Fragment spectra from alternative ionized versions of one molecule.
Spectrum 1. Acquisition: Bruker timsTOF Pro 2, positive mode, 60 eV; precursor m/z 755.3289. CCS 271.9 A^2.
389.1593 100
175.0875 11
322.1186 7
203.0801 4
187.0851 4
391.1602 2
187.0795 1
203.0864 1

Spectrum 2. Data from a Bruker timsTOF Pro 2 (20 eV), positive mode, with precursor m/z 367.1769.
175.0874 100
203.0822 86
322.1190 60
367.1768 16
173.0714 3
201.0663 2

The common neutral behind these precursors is 366.1698 from 755.3289 as [2M+Na]+; 366.1696 from 367.1769 as [M+H]+.
Question: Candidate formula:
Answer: C20H22N4O3
Question: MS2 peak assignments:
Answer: from the [M+H]+ precursor, 322.1190 C18H16N3O3+; 203.0822 C11H11N2O2+; 175.0874 C10H11N2O+
Question: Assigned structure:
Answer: CCNC(=O)c1cccc(NC(=O)Cn2c(=O)n(CC)c3ccccc32)c1
